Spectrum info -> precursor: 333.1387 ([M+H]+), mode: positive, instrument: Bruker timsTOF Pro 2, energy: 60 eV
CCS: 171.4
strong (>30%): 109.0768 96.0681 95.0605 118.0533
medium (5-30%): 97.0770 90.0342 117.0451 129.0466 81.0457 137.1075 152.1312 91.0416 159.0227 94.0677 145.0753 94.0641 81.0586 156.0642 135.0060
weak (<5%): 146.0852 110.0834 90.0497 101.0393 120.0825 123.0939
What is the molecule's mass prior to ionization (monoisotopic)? 332.1307. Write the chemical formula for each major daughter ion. 118.0533 C7H6N2+, 109.0768 C6H9N2+, 97.0770 C5H9N2+, 96.0681 C5H8N2+, 95.0605 C5H7N2+. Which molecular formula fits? C16H20N4O2S. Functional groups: aniline nitrogen, nitrile, sulfonamide, benzene ring, pyrazole. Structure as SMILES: C(C(C)C)n1nc(C)c(S(=O)(=O)Nc2ccccc2C#N)c1C. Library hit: N-(2-cyanophenyl)-3,5-dimethyl-1-(2-methylpropyl)-1H-pyrazole-4-sulfonamide.
